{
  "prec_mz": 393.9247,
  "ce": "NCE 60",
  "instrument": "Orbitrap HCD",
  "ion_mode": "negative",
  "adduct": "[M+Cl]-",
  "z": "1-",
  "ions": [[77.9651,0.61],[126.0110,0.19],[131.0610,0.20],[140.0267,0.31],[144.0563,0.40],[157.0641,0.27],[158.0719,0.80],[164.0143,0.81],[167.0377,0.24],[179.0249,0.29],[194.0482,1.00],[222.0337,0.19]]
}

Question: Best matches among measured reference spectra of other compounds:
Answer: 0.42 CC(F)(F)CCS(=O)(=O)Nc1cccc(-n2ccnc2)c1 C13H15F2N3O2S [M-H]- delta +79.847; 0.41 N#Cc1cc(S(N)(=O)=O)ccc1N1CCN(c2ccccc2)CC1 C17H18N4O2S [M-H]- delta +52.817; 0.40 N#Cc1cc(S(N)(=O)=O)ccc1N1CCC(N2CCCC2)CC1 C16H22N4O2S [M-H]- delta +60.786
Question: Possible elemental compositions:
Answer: C17H4Cl2FNO3 (+0.2 ppm), C14H5Cl2F2NO4 (-3.0 ppm), C9H11Cl2N3O4S2 (-4.2 ppm), C11H4ClF5NO3P (+4.3 ppm); 49 CHNOPSFCl formulas within 5 ppm
Question: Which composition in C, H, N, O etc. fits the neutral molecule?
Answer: C9H11Cl2N3O4S2
Question: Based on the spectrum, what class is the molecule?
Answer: Thiadiazines / Benzothiadiazines
Question: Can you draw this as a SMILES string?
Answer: CN1C(CCl)Nc2cc(Cl)c(S(N)(=O)=O)cc2S1(=O)=O
Question: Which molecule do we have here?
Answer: methyclothiazide
